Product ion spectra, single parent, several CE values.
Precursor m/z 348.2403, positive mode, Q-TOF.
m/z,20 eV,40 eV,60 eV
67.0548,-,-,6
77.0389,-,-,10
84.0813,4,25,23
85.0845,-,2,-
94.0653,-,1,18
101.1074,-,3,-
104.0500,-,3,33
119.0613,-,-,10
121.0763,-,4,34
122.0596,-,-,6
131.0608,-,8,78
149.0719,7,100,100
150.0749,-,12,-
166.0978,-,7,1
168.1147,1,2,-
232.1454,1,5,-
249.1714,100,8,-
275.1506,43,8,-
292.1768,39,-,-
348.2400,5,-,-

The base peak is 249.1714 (C13H21N4O+) when the collision energy is low and 149.0719 (C8H9N2O+) when it is high.
adduct	[M+H]+
fragments	292.1768 C14H22N5O2+, 275.1506 C14H19N4O2+, 249.1714 C13H21N4O+, 149.0719 C8H9N2O+, 131.0608 C8H7N2+, 121.0763 C7H9N2+, 119.0613 C7H7N2+, 104.0500 C7H6N+
formula	C18H29N5O2
smiles	CC(C)c1ncncc1C(=O)NC1CCN(C(=O)NC(C)(C)C)CC1
